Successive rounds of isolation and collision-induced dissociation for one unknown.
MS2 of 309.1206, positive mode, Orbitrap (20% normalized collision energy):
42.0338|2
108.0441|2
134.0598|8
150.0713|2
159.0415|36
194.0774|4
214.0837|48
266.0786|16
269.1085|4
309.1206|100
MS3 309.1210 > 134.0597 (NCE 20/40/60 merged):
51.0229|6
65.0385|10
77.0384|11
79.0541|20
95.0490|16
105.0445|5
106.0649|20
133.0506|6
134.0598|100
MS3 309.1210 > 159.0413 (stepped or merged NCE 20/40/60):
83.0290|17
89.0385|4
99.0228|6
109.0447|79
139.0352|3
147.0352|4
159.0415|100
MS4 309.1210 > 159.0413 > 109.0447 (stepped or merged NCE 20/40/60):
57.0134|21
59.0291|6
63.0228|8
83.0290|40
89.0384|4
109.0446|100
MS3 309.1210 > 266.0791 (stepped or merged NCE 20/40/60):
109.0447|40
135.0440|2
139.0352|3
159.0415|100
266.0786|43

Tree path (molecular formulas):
C16H16F3N2O+ -(C8H8F3N)-> C8H8NO+
C16H16F3N2O+ -(C8H10N2O)-> C8H6F3+ -(CF2)-> C7H6F+
C16H16F3N2O+ -(C2H5N)-> C14H11F3NO+
{"adduct": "[M+H]+", "formula": "C16H15F3N2O", "smiles": "N1(Cc2ccccc2C(F)(F)F)CC(Oc2ccncc2)C1"}
